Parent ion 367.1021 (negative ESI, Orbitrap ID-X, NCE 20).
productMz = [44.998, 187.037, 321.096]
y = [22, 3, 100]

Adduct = [M+HCOO]-
Formula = C15H13F3N4O
Neutral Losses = CH2O2 (formic acid from the adduct) to 321.096
Smiles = Cc1nc(NCc2ccc(-c3cccc(C(F)(F)F)c3)o2)n[nH]1
